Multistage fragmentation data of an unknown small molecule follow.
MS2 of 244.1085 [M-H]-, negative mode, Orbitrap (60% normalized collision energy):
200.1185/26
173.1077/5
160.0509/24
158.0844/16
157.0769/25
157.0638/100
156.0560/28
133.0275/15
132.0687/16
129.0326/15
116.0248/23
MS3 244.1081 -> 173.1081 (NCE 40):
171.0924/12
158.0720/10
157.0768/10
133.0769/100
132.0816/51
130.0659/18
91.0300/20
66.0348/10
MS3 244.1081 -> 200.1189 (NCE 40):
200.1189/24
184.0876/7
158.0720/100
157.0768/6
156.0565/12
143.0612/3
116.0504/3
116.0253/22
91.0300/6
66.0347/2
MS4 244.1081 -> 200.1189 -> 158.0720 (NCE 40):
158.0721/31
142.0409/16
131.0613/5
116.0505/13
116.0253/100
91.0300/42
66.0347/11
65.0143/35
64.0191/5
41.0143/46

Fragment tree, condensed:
C13H14N3O2- -(CO2)-> C12H14N3- -(C3H6)-> C9H8N3-
{"formula": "C13H15N3O2", "smiles": "CC(C)n1ncc2c(C(=O)O)cc(C3CC3)nc21"}
